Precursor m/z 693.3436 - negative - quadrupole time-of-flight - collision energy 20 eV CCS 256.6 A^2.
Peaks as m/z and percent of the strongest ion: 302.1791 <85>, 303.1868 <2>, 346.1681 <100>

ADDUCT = [2M-H]-
NEUTRAL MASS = 347.1758
FORMULA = C17H22FN5O2
SMILES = N(C)(C)c1ccc(F)cc1CN1CCCC(n2cc(C(=O)O)nn2)C1
